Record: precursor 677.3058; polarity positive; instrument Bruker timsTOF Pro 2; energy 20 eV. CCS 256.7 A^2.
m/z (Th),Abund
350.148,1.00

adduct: [2M+Na]+
neutral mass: 327.1583
formula: C18H21N3O3
precursor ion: C36H42N6NaO6+
